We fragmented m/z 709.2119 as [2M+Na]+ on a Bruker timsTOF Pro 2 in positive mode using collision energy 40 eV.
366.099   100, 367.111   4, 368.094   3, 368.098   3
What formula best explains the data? C16H17N5O2S
Annotate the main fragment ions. 366.099 C16H17N5NaO2S+
